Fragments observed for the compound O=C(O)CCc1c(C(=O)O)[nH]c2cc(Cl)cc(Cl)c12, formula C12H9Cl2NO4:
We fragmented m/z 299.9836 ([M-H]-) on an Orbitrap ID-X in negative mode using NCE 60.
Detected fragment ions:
41.0029   3;
59.0134   34;
147.9958   28;
183.9723   100
